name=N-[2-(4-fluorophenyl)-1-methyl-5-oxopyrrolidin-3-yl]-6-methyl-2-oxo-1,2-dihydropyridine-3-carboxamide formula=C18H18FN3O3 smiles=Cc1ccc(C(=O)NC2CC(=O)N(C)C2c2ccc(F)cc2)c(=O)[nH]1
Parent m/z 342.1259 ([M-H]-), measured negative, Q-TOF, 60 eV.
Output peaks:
90.035 6
91.030 2
105.046 7
106.030 22
108.046 76
133.041 100
151.051 19
